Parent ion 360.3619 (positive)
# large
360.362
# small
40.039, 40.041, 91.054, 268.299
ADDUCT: [M]+
FORMULA: C25H46N+
DIAGNOSTIC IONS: 91.054 = benzyl/tropylium
CLASS: Benzenoids > Benzene and substituted derivatives > Phenylmethylamines
GROUPS: quaternary ammonium, benzene ring, long alkyl chain
NAME: Cetalkonium
SMILES: CCCCCCCCCCCCCCCC[N+](C)(C)Cc1ccccc1
INSTRUMENT: Orbitrap ID-X
COLLISION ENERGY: NCE 20%
